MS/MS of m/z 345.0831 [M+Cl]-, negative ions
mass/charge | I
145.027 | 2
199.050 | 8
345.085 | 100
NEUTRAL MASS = 310.1140
FORMULA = C18H18N2OS
INSTRUMENT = Orbitrap ID-X
COLLISION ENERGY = NCE 20%
